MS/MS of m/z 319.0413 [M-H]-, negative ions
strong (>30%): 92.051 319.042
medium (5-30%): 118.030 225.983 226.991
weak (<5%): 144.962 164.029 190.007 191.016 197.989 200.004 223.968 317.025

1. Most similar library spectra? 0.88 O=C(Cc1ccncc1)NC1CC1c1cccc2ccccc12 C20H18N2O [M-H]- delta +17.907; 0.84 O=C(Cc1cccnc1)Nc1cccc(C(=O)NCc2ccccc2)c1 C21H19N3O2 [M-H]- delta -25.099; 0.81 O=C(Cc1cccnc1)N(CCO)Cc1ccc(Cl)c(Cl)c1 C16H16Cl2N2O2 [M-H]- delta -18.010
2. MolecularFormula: C16H14Cl2N2O
3. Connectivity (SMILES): O=C(Cc1cccnc1)NC1(c2ccc(Cl)c(Cl)c2)CC1
4. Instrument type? Bruker timsTOF Pro 2
5. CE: stepped 20/40/60 eV
6. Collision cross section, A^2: 174.3
